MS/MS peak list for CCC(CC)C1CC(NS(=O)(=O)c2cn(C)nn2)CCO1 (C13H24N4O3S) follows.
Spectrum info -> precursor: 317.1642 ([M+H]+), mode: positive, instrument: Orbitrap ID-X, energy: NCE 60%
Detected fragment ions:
idx | Mass | Relative | assignment
1 | 54.034 | 56 | C3H4N+
2 | 55.054 | 100 | C4H7+
3 | 57.070 | 16 | C4H9+
4 | 61.010 | 11 | 
5 | 67.054 | 58 | C5H7+
6 | 69.069 | 27 | C5H9+
7 | 71.049 | 43 | C4H7O+
8 | 79.054 | 23 | C6H7+
9 | 81.069 | 70 | C6H9+
10 | 91.054 | 10 | 
11 | 95.085 | 68 | C7H11+
12 | 111.026 | 11 | 
13 | 125.018 | 10 | 
14 | 134.023 | 18 | 
15 | 148.075 | 60 | 
16 | 157.011 | 15 | 
17 | 164.012 | 12 | 
18 | 167.064 | 75 | 
19 | 187.086 | 10 | 
